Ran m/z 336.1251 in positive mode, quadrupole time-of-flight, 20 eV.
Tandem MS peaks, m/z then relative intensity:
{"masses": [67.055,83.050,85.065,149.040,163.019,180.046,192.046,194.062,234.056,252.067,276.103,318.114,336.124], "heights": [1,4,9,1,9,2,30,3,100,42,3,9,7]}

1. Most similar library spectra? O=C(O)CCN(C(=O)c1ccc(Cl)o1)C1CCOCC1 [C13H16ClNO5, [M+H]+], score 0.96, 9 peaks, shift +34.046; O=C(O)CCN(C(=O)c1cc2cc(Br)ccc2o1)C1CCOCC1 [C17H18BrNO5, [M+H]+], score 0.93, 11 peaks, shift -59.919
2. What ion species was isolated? [M+H]+
3. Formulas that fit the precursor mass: C17H18FNO5 (+2.8 ppm), C15H20F3NO2S (+3.4 ppm), C12H21N3O6S (+8.1 ppm); 58 CHNOPSFCl formulas within 10 ppm
4. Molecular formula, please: C17H18FNO5
5. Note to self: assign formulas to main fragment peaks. 318.114 C17H17FNO4+, 252.067 C12H11FNO4+, 234.056 C12H9FNO3+, 194.062 C10H9FNO2+, 192.046 C10H7FNO2+, 163.019 C9H4FO2+, 85.065 C5H9O+, 83.050 C5H7O+
6. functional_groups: carboxylic acid; amide; benzene ring; furan; aryl fluoride
7. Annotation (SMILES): O=C(O)CCN(C(=O)c1cc2cc(F)ccc2o1)C1CCOCC1
